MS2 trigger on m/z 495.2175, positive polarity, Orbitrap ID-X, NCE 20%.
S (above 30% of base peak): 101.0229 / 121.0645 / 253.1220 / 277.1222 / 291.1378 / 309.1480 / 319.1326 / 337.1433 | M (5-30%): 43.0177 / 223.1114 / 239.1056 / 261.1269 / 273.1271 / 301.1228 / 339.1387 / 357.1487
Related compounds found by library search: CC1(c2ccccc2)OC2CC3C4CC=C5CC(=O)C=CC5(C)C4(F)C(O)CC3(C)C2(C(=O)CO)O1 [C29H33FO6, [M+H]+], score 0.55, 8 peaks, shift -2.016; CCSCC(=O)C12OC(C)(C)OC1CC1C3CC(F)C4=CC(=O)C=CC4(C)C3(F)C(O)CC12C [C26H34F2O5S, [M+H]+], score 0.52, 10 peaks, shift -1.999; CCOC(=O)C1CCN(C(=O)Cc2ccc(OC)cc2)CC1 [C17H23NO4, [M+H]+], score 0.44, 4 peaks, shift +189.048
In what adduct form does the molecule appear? [M+H]+
Formula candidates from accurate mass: C17H31F5N6O3S (+0.8 ppm), C27H31ClF4N2 (-2.0 ppm), C26H32F2O7 (-2.8 ppm), C27H31ClN4O3 (+3.6 ppm); 152 CHNOPSFCl formulas within 5 ppm
Neutral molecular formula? C26H32F2O7
Major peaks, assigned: 339.1387 C21H20FO3+; 253.1220 C17H17O2+; 121.0645 C8H9O+; 101.0229 C4H5O3+; 43.0177 C2H3O+
Rings/DBs: 10
What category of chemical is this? Pregnane steroids
Report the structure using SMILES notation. C1C2C3CC(F)C4=CC(=O)C=CC4(C)C3(F)C(O)CC2(C)C2(C(=O)COC(C)=O)OC(C)(C)OC12
Identify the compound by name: fluocinonide
